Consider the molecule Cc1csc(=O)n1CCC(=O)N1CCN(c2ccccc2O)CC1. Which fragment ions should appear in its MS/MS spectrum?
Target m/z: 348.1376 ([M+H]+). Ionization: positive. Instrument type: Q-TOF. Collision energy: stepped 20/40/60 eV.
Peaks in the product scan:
strong (>30%): 348.138 [C17H22N3O3S+] 170.028 [C7H8NO2S+] 116.017 [C4H6NOS+]
medium (5-30%): 233.129 [C13H17N2O2+] 190.087 [C11H12NO2+] 179.119 [C10H15N2O+] 136.076 [C8H10NO+] 128.017 [C5H6NOS+]
